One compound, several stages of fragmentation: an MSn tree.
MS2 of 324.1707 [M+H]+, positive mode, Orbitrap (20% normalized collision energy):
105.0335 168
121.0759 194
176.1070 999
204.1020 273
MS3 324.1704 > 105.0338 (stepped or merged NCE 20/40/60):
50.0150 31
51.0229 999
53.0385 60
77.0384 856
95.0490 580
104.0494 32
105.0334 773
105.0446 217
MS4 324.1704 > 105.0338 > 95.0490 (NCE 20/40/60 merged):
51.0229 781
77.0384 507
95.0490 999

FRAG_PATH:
C19H22N3O2+ -(C12H17N3O)-> C7H5O+
Formula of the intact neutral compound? C19H21N3O2
Canonical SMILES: CC(C)C(NC(=O)c1ccccc1)C(=O)NN=Cc1ccccc1
